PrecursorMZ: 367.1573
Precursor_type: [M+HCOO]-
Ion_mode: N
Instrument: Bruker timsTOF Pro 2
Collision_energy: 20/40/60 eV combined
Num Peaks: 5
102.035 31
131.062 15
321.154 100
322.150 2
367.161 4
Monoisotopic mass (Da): 322.1605
What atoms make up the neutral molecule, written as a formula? C16H20F2N4O
Fragment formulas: 321.154 C16H19F2N4O-, 131.062 C8H7N2-, 102.035 C7H4N-
Name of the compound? 1-[(3-cyanophenyl)methyl]-3-[1-(2,2-difluoroethyl)piperidin-4-yl]urea
Proposed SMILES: N#Cc1cccc(CNC(=O)NC2CCN(CC(F)F)CC2)c1
